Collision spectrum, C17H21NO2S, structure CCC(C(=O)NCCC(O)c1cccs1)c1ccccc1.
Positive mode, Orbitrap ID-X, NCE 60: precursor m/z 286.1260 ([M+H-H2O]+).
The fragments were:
dominant, 30-100% | 79.0538 / 91.0538 / 123.0258
intermediate, 5-30% | 44.9791 / 119.0851
minor, 0-5% | 131.0852 / 148.1116
